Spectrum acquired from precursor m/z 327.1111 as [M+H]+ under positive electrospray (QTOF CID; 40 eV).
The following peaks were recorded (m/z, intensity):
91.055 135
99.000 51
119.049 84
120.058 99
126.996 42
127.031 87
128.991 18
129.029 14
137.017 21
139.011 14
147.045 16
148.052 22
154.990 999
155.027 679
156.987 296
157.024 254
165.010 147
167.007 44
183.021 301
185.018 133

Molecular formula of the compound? C15H19ClN2O4
SMILES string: CCOc1cc(Cl)ccc1C(=O)N1CCCC(O)(C(N)=O)C1
